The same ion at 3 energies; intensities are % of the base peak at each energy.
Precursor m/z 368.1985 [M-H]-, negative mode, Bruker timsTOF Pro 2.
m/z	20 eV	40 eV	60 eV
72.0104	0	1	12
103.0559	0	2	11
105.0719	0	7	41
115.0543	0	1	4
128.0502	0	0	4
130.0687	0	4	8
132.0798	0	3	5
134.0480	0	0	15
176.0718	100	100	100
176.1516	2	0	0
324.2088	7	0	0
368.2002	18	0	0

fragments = 176.0718 C10H10NO2-, 134.0480 C7H6N2O-, 105.0719 C8H9-, 103.0559 C8H7-, 72.0104 C2H2NO2-
formula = C21H27N3O3
smiles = Cc1nn(CC(C)C)c(C)c1CC(=O)N1Cc2ccccc2CC1C(=O)O
name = 2-{2-[3,5-dimethyl-1-(2-methylpropyl)-1H-pyrazol-4-yl]acetyl}-1,2,3,4-tetrahydroisoquinoline-3-carboxylic acid
